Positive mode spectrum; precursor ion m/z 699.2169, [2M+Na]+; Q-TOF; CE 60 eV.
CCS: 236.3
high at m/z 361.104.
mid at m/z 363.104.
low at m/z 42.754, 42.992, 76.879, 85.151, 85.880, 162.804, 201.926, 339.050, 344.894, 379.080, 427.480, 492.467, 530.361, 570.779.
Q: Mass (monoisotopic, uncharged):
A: 338.1146
Q: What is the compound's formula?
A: C15H19ClN4O3
